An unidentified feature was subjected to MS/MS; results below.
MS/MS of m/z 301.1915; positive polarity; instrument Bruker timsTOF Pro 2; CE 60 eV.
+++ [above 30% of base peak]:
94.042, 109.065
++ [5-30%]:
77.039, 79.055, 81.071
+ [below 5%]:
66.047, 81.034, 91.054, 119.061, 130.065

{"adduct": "[M+H]+", "formula": "C18H24N2O2", "groups": "alcohol, aniline nitrogen, benzene ring, piperidine, furan", "smiles": "CCc1ccc(CNc2ccccc2N2CCC(O)CC2)o1"}
